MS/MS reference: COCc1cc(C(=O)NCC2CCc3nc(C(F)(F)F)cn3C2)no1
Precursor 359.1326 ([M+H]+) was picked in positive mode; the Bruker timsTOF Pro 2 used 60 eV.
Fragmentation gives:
Strong (> 30 %): 130.0338 [C5H4F2N2+] 140.0343 [C6H6NO3+] 149.0326 [C5H4F3N2+] 150.0402 [C5H5F3N2+] 163.0667 [C9H8FN2+] 168.0496 [C8H6F2N2+] 169.0566 [C8H7F2N2+] 183.0733 [C9H9F2N2+] 189.0637 [C8H8F3N2+] 203.0796 [C9H10F3N2+] 226.0793 246.0850 [C10H11F3N3O+]
Medium (5–30 %): 143.0416 [C6H5F2N2+] 163.0483 [C6H6F3N2+] 175.0482 [C7H6F3N2+] 187.0483 [C8H6F3N2+]
